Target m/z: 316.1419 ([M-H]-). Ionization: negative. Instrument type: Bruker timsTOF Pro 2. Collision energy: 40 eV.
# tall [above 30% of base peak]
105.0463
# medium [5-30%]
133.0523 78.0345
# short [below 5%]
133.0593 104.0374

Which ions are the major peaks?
133.0523 C6H5N4-
Molecular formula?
C15H19N5O3
What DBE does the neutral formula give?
9
Detected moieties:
carboxylic acid; amide; pyridine
Output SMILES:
Cn1nnc2c(C(=O)N(CC(=O)O)C3CCCCC3)ccnc21
